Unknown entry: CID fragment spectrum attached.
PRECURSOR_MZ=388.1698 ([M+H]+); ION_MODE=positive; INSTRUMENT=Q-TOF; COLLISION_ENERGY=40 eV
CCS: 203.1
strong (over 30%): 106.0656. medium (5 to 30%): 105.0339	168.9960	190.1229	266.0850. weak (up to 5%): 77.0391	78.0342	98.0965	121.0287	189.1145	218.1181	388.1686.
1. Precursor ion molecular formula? C20H26N3O3S+
2. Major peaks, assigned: 266.0850 C13H16NO3S+, 168.9960 C7H5O3S+, 106.0656 C7H8N+, 105.0339 C7H5O+, 78.0342 C5H4N+
3. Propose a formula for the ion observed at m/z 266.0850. C13H16NO3S+
4. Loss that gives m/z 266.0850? C7H10N2
5. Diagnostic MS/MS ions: 105.0339 = benzoyl
6. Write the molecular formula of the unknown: C20H25N3O3S
7. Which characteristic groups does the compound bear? amide; sulfonamide; benzene ring; pyridine
8. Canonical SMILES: O=C(NCCc1ccccn1)c1cccc(S(=O)(=O)N2CCCCCC2)c1
